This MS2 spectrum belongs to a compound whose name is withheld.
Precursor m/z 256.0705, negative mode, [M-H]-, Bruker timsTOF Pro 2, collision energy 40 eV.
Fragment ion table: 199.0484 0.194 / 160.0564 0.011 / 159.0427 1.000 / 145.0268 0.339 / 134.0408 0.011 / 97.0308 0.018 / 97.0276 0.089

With [M-H]- as the ion type, we get M = 256.0705 + 1.0073 = 257.0778.
formula_candidates=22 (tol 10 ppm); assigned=C11H10F3N3O; error=+0.7 ppm; rdbe=7
Annotated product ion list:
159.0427 C8H6F3-, loss of C3H3N3O
145.0268 C7H4F3-, loss of C4H5N3O
Substructure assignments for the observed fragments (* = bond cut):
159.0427 *Cc1cccc(C(F)(F)F)c1
145.0268 *c1cccc(C(F)(F)F)c1
Matched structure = 3-methyl-N-{[3-(trifluoromethyl)phenyl]methyl}-1,2,4-oxadiazol-5-amine, C11H10F3N3O, Cc1noc(NCc2cccc(C(F)(F)F)c2)n1
